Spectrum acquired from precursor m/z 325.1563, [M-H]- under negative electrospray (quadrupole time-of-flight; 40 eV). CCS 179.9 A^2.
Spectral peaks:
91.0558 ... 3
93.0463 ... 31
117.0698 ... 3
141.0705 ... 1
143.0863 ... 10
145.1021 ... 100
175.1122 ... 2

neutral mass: 326.1630
precursor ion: C19H21N2O3-
fragments: 145.1021 C11H13-, 143.0863 C11H11-, 93.0463 C5H5N2-
formula: C19H22N2O3
rdbe: 10
groups: carboxylic acid, alcohol, aniline nitrogen, benzene ring, pyridine, piperidine
smiles: O=C(O)c1ccc(N2CCC(Cc3ccccc3CO)CC2)nc1
name: 6-(4-{[2-(hydroxymethyl)phenyl]methyl}piperidin-1-yl)pyridine-3-carboxylic acid
